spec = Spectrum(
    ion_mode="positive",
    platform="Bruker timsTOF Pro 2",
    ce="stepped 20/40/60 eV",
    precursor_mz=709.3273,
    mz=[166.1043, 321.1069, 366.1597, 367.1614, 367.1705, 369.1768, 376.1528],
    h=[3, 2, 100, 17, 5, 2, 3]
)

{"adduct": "[2M+Na]+", "formula": "C19H22FN3O2", "rdbe": "10"}
